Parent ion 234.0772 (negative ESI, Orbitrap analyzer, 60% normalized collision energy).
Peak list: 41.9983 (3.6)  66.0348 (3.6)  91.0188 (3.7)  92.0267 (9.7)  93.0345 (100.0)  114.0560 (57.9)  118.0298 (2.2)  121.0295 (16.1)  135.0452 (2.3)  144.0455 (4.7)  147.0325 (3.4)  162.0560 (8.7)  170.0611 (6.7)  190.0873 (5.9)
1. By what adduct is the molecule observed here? [M-H]-
2. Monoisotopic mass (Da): 235.0845
3. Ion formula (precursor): C12H12NO4-
4. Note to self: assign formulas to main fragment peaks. 121.0295 C7H5O2-, 114.0560 C5H8NO2-, 93.0345 C6H5O-
5. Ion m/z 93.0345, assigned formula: C6H5O-
6. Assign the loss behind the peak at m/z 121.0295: C5H7NO2
7. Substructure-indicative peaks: 41.9983 = cyanate
8. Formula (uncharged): C12H13NO4
9. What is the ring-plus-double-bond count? 7
10. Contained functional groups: carboxylic acid; amide; phenol; benzene ring; pyrrolidine
11. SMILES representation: O=C(O)C1CCCN1C(=O)c1ccccc1O
